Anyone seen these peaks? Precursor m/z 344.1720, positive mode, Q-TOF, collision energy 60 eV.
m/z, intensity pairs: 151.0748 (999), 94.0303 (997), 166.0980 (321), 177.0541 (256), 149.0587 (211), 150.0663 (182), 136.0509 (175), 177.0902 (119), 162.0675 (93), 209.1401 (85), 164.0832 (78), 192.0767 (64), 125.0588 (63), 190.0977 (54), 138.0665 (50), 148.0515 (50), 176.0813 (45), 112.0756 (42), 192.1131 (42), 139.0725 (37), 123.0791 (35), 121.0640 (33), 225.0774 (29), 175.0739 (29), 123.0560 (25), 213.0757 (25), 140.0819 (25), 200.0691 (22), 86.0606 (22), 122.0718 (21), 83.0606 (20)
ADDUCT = [M+H]+
NEUTRAL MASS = 343.1644
PRECURSOR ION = C17H22N5O3+
FRAGMENTS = 166.0980 C8H12N3O+; 150.0663 C7H8N3O+; 94.0303 C5H4NO+
FORMULA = C17H21N5O3
RDBE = 10
GROUPS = amide; methoxy; aniline nitrogen; pyridine; piperazine
SMILES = c1(C(=O)Nc2ccc(OC)nc2N2CCN(C(C)=O)CC2)ccc[nH]1
